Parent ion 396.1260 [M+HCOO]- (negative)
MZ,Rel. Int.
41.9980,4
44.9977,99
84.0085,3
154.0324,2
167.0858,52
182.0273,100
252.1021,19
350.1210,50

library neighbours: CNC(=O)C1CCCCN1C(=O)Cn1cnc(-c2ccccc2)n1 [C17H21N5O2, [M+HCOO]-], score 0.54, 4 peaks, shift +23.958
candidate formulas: C13H20ClF2N5O2 (+1.2 ppm), C11H19F2N7O2S (-3.1 ppm), C8H21Cl2F2N9 (+3.7 ppm), C21H21NO2S (-4.3 ppm), C11H24F3N3O2S2 (+4.5 ppm); 36 CHNOPSFCl formulas within 5 ppm
formula: C21H21NO2S
fragments: 350.1210 C21H20NO2S-; 252.1021 C16H14NO2-; 182.0273 C8H8NO2S-; 167.0858 C13H11-; 41.9980 CNO-
neutral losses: CH2O2 (formic acid from the adduct) to 350.1210
diagnostic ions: 41.9980 = cyanate
smiles: Cc1ccsc1C(O)CNC(=O)C(c1ccccc1)c1ccccc1
instrument: Orbitrap ID-X
collision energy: 20% (normalized)
